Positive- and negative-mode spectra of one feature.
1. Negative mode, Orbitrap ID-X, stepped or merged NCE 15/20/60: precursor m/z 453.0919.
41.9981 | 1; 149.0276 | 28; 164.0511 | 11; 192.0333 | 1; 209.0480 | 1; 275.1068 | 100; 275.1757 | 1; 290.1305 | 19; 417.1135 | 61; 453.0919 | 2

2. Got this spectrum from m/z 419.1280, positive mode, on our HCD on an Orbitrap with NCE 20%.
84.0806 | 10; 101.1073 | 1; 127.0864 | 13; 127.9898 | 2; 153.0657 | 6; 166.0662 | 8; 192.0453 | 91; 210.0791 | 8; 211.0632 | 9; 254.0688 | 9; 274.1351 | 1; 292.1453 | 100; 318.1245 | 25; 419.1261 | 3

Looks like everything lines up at 418.1225 from 453.0919 as [M+Cl]-; 418.1207 from 419.1280 as [M+H]+ neutral.
1. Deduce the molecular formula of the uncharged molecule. C20H20ClFN4O3
2. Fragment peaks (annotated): from the [M+Cl]- precursor, 417.1135 C20H19ClFN4O3-; 290.1305 C15H17FN3O2-
3. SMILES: COc1ccc(F)c2[nH]c(C(=O)NC3CCN(C(=O)c4cc(Cl)c[nH]4)CC3)cc12
